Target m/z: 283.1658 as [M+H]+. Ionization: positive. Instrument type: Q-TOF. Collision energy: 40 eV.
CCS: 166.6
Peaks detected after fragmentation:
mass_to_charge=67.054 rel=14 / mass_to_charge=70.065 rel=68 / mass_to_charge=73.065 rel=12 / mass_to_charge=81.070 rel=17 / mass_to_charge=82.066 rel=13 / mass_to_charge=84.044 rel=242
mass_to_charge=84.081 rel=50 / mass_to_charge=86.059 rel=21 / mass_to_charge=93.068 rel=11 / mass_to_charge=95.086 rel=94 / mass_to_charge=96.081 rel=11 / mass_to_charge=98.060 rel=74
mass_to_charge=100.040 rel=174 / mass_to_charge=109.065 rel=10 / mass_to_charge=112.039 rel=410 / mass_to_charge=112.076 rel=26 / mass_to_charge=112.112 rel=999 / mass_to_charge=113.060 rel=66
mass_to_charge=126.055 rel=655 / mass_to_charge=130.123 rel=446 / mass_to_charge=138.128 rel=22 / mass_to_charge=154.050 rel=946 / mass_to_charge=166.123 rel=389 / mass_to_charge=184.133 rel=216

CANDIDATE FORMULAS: C14H22N2O4 (+2.0 ppm), C11H23FN2O5 (-2.0 ppm), C15H18N6 (-2.7 ppm), C13H27ClO4 (-4.5 ppm), C11H26N2O4S (-9.9 ppm); 18 CHNOPSFCl formulas within 10 ppm
FORMULA: C14H22N2O4
PRECURSOR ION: C14H23N2O4+
FRAGMENTS: 184.133 C10H18NO2+, 166.123 C10H16NO+, 154.050 C7H8NO3+, 130.123 C7H16NO+, 126.055 C6H8NO2+, 112.112 C7H14N+, 112.039 C5H6NO2+, 84.044 C4H6NO+
DIAGNOSTIC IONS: 70.065 = pyrrolinium (proline/pyrrolidine immonium)
GROUPS: amide, imide, morpholine
SMILES: CC1CN(C(=O)CCN2C(=O)CCC2=O)CC(C)(C)O1
